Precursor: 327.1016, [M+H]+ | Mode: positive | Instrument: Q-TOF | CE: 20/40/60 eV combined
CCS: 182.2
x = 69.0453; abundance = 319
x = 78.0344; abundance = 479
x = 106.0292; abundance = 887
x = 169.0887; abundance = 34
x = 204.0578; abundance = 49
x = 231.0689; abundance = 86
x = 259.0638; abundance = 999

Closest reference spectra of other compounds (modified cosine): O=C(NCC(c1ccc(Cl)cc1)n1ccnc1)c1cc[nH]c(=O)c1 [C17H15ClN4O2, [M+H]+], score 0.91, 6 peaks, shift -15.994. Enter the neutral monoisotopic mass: 326.0934. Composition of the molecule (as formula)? C17H15ClN4O. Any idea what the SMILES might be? N(CC(c1ccc(Cl)cc1)n1ccnc1)C(=O)c1ccncc1. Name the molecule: N-[2-(4-chlorophenyl)-2-(1H-imidazol-1-yl)ethyl]pyridine-4-carboxamide.
